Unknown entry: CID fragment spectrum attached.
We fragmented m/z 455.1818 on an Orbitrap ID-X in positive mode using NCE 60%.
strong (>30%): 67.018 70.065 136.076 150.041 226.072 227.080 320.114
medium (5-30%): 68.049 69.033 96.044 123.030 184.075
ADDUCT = [M+H]+
PRECURSOR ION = C25H23N6O3+
FRAGMENTS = 136.076 C8H10NO+, 70.065 C4H8N+, 67.018 C4H3O+
DIAGNOSTIC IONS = 70.065 = pyrrolinium (proline/pyrrolidine immonium)
FORMULA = C25H22N6O3
SMILES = CC#CC(=O)N1CCC(n2c(=O)n(-c3ccc(Oc4ccccc4)cc3)c3c(N)ncnc32)C1
NAME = Tirabrutinib
